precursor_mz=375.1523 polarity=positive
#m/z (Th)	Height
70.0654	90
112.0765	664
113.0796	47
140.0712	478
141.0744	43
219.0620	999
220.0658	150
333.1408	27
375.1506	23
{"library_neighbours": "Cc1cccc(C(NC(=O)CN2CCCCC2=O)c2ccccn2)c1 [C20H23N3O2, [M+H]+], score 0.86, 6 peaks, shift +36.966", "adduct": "[M+H]+", "candidate_formulas": "C13H20F2N8OS (+0.4 ppm), C20H20F2N2O3 (+2.2 ppm), C14H22F4N2O5 (-3.9 ppm), C13H17F3N8O2 (+6.3 ppm), C11H28ClN6O2PS (+7.9 ppm); 104 CHNOPSFCl formulas within 10 ppm", "formula": "C20H20F2N2O3", "fragments": "219.0620 C13H9F2O+; 140.0712 C7H10NO2+; 112.0765 C6H10NO+; 70.0654 C4H8N+", "smiles": "CC(=O)N1CCCC1C(=O)NCc1ccc(Oc2ccccc2F)c(F)c1", "instrument": "Bruker timsTOF Pro 2", "collision_energy": "20 eV", "ccs": "193.6"}
